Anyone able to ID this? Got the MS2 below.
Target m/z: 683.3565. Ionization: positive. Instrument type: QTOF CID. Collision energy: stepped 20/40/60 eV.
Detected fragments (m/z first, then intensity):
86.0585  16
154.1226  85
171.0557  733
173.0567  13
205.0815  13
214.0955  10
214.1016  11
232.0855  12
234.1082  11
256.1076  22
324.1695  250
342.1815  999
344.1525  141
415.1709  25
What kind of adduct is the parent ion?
[2M+H]+
What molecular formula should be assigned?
C19H23N3O3
Resolved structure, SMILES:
C1CN(C(=O)c2ccc(-n3cccn3)cc2)C(C2CCCC2O)CO1
